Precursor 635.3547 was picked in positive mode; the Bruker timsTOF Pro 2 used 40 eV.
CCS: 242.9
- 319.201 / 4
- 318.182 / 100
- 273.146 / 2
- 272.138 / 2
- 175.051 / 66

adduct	[2M+H]+
neutral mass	317.1739
formula	C17H23N3O3
rdbe	8
groups	amide, benzene ring, piperidine, imidazole
smiles	CCOCC1CCCN(C(=O)c2ccc3c(c2)[nH]c(=O)n3C)C1
